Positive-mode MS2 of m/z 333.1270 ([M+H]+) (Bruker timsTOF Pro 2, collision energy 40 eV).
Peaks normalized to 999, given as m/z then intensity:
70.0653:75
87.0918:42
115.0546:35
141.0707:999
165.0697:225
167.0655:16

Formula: C17H20N2O3S
Fragments: 141.0707 C11H9+; 87.0918 C4H11N2+; 70.0653 C4H8N+
Smiles: CS(=O)(=O)NC1CCN(C(=O)Cc2cccc3ccccc23)C1
